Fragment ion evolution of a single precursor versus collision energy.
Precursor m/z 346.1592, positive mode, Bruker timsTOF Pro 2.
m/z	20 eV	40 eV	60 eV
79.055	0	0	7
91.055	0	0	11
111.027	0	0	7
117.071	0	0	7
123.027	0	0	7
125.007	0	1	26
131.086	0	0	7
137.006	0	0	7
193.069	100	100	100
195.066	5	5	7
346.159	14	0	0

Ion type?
[M+H]+
Peak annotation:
193.069 C11H13OS+; 125.007 C6H5OS+
Molecular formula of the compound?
C18H23N3O2S
Propose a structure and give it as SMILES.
Cc1nc(C2(NC(=O)c3cc4c(s3)CCCCCC4)CCC2)no1
